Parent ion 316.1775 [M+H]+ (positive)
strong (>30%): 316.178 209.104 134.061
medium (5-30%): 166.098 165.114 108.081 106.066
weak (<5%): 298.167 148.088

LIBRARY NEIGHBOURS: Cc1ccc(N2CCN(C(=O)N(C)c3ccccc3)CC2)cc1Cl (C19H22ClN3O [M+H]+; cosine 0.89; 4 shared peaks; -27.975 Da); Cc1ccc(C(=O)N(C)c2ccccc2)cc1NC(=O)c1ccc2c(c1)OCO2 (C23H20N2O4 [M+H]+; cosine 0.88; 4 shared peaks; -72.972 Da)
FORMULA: C16H21N5O2
FRAGMENTS: 209.104 C9H13N4O2+, 166.098 C8H12N3O+, 165.114 C8H13N4+, 134.061 C8H8NO+, 106.066 C7H8N+
SMILES: Cc1n[nH]c(C2CCC(CNC(=O)c3cccn3C3CC3)O2)n1
NAME: 1-cyclopropyl-N-{[(2R,5S)-5-(3-methyl-1H-1,2,4-triazol-5-yl)oxolan-2-yl]methyl}-1H-pyrrole-2-carboxamide
INSTRUMENT: Bruker timsTOF Pro 2
COLLISION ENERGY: 20 eV
CCS: 174.5
